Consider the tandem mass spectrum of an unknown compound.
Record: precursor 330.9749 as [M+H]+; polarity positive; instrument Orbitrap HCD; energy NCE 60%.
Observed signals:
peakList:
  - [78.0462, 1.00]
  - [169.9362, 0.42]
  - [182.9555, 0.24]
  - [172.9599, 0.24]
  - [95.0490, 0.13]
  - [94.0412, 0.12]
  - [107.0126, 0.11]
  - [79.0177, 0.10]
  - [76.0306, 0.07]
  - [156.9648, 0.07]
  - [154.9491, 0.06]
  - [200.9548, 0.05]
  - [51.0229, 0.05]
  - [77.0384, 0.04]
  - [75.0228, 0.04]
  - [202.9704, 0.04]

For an [M+H]+ ion, the uncharged species has mass 330.9749 - 1.0073 = 329.9676 Da.
The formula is C11H11BrN2O3S (+0.8 ppm, RDBE 7).
Interpretation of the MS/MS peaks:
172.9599 C6H6BrO+, loss of C5H6N2O2S
169.9362 C6H3BrO+, loss of C5H9N2O2S
156.9648 C6H6Br+, loss of C5H6N2O3S
78.0462 C6H6+, loss of C5H6BrN2O3S
76.0306 C6H4+, loss of C5H8BrN2O3S
Possible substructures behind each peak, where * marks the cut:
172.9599 *Oc1cc(*)ccc1Br
169.9362 *Oc1cc(*)ccc1Br
156.9648 *c1ccc(Br)c(*)c1
Record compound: 1-bromo-2-methoxy-4-[(3-methylpyrazolyl)sulfonyl]benzene [C11H11BrN2O3S] COc1cc(S(=O)(=O)n2ccc(C)n2)ccc1Br
